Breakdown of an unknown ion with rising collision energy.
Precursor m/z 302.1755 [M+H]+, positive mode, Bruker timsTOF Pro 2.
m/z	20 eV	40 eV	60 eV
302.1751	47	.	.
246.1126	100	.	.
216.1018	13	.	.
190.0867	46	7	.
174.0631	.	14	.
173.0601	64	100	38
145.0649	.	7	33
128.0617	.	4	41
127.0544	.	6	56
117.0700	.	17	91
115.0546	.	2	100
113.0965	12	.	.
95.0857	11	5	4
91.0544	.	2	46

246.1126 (C14H16NO3+) rules the low-energy spectrum, and 115.0546 (C9H7+) rules the high-energy one.
fragments	246.1126 C14H16NO3+; 216.1018 C13H14NO2+; 190.0867 C11H12NO2+; 173.0601 C11H9O2+; 145.0649 C10H9O+; 128.0617 C10H8+; 127.0544 C10H7+; 117.0700 C9H9+
formula	C18H23NO3
smiles	CCc1c(C(=O)NC2CCOC(C)(C)C2)oc2ccccc12
